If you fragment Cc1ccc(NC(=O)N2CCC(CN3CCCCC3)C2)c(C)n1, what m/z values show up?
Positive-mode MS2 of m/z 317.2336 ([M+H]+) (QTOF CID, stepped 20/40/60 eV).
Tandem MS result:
84.0817 7 C5H10N+
98.0969 42 C6H12N+
106.0664 3 C7H8N+
121.0766 5 C7H9N2+
149.0718 100 C8H9N2O+
169.1707 77 C10H21N2+
195.1500 15 C11H19N2O+
317.2331 5 C18H29N4O+
